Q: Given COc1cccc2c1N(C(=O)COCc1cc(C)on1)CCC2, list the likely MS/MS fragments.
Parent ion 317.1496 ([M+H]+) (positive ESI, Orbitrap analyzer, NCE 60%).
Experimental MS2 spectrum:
+++, >30%: [114.0548 [C5H8NO2+]]
++, 5-30%: [43.0178 [C2H3O+], 161.0836 [C10H11NO+], 176.1072 [C11H14NO+], 148.0756 [C9H10NO+], 126.0548 [C6H8NO2+], 160.0758 [C10H10NO+], 96.0443 [C5H6NO+]]
+, <5%: [41.0385 [C3H5+], 189.0785 [C11H11NO2+], 147.0679 [C9H9NO+]]
